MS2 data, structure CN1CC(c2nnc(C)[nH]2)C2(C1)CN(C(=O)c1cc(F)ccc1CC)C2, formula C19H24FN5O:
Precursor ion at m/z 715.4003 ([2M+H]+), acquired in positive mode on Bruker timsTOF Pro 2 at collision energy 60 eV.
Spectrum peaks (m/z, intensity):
108.0821 = 4
110.0821 = 2
136.0885 = 3
148.0862 = 6 [C8H10N3+]
151.0553 = 45 [C9H8FO+]
177.1166 = 3
179.1232 = 2
179.1308 = 9
191.1297 = 6 [C10H15N4+]
358.2042 = 100 [C19H25FN5O+]
CCS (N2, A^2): 260.3
